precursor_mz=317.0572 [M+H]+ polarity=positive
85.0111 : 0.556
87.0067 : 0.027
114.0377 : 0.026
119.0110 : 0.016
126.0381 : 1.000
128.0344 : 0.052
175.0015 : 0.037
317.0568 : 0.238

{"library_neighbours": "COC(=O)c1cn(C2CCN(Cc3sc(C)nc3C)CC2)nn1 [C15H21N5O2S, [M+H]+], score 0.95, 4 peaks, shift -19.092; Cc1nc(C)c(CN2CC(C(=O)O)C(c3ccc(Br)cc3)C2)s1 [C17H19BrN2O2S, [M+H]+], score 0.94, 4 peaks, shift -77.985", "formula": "C13H11F3N2O2S", "smiles": "C(NC(=O)c1cc(F)c(F)c(O)c1F)c1nc(C)sc1C", "instrument": "Bruker timsTOF Pro 2", "collision_energy": "stepped 20/40/60 eV", "ccs": "167.2"}
